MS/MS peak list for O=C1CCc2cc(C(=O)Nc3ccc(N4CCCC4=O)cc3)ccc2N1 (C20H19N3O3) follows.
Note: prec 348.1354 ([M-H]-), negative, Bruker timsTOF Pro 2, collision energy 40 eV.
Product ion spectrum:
mzs: [146.0616, 348.1365, 173.0723, 201.0673, 157.0394, 346.1201, 183.0574]
intensities: [100, 48, 26, 24, 3, 2, 2]
